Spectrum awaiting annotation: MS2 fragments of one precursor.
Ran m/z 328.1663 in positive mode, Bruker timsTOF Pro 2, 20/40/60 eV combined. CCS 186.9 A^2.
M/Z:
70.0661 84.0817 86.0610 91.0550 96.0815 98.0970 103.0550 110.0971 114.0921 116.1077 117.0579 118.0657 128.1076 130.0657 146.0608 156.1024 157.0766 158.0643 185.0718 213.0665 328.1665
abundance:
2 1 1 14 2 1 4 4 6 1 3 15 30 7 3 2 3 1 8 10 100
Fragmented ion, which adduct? [M+H]+. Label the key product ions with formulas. 213.0665 C12H9N2O2+; 185.0718 C11H9N2O+; 128.1076 C7H14NO+; 118.0657 C8H8N+; 114.0921 C6H12NO+. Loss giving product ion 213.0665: C6H13NO. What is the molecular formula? C18H21N3O3. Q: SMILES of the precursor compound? CC1CN(C(=O)Cn2cncc(-c3ccccc3)c2=O)CC(C)O1. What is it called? 3-[2-(2,6-dimethylmorpholin-4-yl)-2-oxoethyl]-5-phenyl-3,4-dihydropyrimidin-4-one.
